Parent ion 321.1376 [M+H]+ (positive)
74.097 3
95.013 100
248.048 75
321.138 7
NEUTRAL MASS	320.1292
CANDIDATE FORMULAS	C12H18F2N4O4 (+2.2 ppm), C8H23ClFN6O2P (+3.3 ppm), C11H23ClF2N2O4 (-3.5 ppm), C17H21ClN2O2 (+3.6 ppm), C10H18ClFN8O (+8.5 ppm); 49 CHNOPSFCl formulas within 10 ppm
FORMULA	C17H21ClN2O2
FRAGMENTS	248.048 C13H11ClNO2+; 95.013 C5H3O2+; 74.097 C4H12N+
SMILES	CCN(CC)C(CNC(=O)c1ccoc1)c1ccccc1Cl
INSTRUMENT	Bruker timsTOF Pro 2
COLLISION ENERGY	stepped 20/40/60 eV
CCS	171.9
